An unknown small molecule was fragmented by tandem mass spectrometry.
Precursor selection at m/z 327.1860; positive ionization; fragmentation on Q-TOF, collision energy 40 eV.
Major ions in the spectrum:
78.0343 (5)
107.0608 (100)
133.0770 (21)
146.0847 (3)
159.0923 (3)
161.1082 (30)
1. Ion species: [M+H]+
2. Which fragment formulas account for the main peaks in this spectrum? 161.1082 C10H13N2+, 133.0770 C8H9N2+, 107.0608 C6H7N2+, 78.0343 C5H4N+
3. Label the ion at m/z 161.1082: C10H13N2+
4. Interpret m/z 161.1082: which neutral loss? C5H14N2O2S
5. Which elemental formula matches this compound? C15H26N4O2S
6. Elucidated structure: CN(C(C)C)S(=O)(=O)N(C)C1CCN(c2ccccn2)CC1
